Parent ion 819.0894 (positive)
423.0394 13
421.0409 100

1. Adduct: [2M+Na]+
2. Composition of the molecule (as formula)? C18H14N4O3S2
3. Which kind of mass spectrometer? Bruker timsTOF Pro 2
4. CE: 20 eV
5. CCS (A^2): 278.3
